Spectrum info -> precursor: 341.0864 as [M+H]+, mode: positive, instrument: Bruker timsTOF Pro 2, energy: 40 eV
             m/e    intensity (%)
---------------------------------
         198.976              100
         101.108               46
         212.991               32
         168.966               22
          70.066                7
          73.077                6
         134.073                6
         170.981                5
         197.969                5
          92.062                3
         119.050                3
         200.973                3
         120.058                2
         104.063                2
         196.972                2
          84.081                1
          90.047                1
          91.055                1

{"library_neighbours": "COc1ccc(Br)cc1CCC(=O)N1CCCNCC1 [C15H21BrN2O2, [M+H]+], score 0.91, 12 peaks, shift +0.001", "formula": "C15H21BrN2O2", "precursor_ion": "C15H22BrN2O2+", "diagnostic_ions": "70.066 = pyrrolinium (proline/pyrrolidine immonium)", "smiles": "C1NCCC1N(C)C(=O)CCc1cc(Br)ccc1OC"}
